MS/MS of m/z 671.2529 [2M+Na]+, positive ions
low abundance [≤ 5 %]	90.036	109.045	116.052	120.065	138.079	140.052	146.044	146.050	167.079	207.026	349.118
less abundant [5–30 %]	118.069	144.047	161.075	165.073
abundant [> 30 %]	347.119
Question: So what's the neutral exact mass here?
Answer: 324.1308
Question: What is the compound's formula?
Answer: C16H21FN2O2S
Question: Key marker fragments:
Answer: 109.045 = fluorobenzyl
Question: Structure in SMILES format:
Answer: O=C(NC1CCCOc2ccc(F)cc21)N1CCCSCC1
Question: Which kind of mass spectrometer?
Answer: Bruker timsTOF Pro 2
Question: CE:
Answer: 60 eV
Question: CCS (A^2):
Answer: 242.8
